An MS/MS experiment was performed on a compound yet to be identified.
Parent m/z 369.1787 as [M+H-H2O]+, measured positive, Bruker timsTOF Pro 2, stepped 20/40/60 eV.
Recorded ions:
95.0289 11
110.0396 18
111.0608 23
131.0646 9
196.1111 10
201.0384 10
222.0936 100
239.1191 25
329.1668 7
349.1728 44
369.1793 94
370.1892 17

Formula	C19H25F3N2O3
Smiles	C(NC(=O)c1cc(NC(=O)C(C)(C)C)ccc1F)C1(O)CCC(F)(F)CC1
